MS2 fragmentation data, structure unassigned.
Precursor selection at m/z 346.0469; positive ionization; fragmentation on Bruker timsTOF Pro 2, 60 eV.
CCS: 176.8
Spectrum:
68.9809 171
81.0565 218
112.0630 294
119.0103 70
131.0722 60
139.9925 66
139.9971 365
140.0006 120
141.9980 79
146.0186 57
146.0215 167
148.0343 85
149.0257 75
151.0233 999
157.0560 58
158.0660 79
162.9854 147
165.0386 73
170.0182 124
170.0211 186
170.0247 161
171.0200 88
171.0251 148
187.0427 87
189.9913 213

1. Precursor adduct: [M+H]+
2. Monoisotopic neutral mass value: 345.0395
3. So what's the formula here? C13H10F3N3O3S
4. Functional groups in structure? nitrile, benzene ring, trifluoromethyl
5. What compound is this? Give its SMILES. CCc1nc(CS(=O)(=O)c2ccc(C#N)c(C(F)(F)F)c2)no1
6. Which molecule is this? 4-[(5-ethyl-1,2,4-oxadiazol-3-yl)methanesulfonyl]-2-(trifluoromethyl)benzonitrile
